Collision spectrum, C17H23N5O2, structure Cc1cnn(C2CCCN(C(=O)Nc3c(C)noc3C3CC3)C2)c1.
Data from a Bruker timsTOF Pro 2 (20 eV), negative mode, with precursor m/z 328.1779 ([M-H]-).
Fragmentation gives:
81.0461 64 C4H5N2-
94.0297 8 C5H4NO-
124.0404 12
136.0647 11
164.0593 76
164.1198 31 C9H14N3-
204.0780 51 C10H10N3O2-
217.1097 12
246.1249 24 C13H16N3O2-
284.1883 20 C16H22N5-
287.1514 100 C15H19N4O2-
328.1780 90 C17H22N5O2-
